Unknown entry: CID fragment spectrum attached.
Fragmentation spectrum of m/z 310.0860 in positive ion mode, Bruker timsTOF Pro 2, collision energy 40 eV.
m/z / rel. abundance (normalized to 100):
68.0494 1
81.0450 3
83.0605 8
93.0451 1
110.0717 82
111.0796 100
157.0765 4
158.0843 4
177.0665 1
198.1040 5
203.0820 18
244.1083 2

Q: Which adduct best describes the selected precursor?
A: [M+H]+
Q: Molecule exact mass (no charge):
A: 309.0783
Q: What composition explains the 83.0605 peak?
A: C4H7N2+
Q: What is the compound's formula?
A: C13H15N3O4S
Q: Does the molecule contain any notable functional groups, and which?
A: carboxylic acid; aniline nitrogen; sulfonamide; benzene ring; pyrazole
Q: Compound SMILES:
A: O=S(=O)(Nc1cc(C)n(C)n1)c1ccc(CC(=O)O)cc1
